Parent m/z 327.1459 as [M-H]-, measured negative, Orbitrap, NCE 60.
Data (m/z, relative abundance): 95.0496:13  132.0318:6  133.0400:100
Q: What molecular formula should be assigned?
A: C17H20N4O3
Q: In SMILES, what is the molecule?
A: Cc1noc(C)c1CCC(=O)NCCn1cc(-c2ccco2)cn1
